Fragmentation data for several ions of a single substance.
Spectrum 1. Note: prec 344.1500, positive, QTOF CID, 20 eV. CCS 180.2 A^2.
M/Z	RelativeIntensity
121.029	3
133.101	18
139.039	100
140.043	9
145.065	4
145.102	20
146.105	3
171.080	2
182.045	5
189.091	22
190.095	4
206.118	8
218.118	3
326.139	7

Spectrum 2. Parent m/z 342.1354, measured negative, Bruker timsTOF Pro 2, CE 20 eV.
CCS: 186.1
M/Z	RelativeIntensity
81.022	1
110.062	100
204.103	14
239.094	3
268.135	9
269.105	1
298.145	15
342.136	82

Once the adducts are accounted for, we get 343.1427 from 344.1500 as [M+H]+; 343.1427 from 342.1354 as [M-H]-.
Question: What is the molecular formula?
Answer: C19H21NO5
Question: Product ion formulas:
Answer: from the [M+H]+ precursor, 206.118 C12H16NO2+, 189.091 C12H13O2+, 145.102 C11H13+, 139.039 C7H7O3+, 133.101 C10H13+
Question: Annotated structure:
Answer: Cc1oc(CNC(=O)C2CCCOC2c2ccccc2)cc1C(=O)O
